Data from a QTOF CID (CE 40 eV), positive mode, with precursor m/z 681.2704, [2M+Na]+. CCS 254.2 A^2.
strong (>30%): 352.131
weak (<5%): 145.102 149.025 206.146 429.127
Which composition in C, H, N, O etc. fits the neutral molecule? C14H23N3O4S
What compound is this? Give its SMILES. COC1CC(CO)N(S(=O)(=O)c2c3c(nn2C)CCCC3)C1
